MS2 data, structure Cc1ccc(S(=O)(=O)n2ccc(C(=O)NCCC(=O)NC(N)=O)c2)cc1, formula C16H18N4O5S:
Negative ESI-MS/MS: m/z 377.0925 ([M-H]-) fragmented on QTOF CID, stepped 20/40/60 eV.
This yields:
BIG PEAKS | 156.082 180.078 [C8H10N3O2-] 334.087 [C15H16N3O4S-]
MID-SIZE PEAKS | 113.035 [C4H5N2O2-] 199.085 220.042 [C11H10NO2S-] 246.022 [C12H8NO3S-] 270.126 335.097 [C15H17N3O4S-]
SMALL PEAKS | 113.038 377.091 [C16H17N4O5S-]
CCS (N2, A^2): 185.8
